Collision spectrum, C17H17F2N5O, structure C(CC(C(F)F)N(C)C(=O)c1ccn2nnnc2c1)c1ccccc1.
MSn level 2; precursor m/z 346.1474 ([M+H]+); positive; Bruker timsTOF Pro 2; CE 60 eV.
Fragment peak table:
(91.055 31) C7H7+
(93.045 27)
(94.047 30) C3H6F2N+
(115.055 40) C9H7+
(127.055 59) C10H7+
(146.052 43)
(152.057 29)
(154.066 41) C11H8N+
(168.071 58)
(169.076 40)
(181.077 100)
(182.080 64)
(195.092 48)
(196.097 31)
(207.091 29)
(209.072 42)
Collision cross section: 172.5
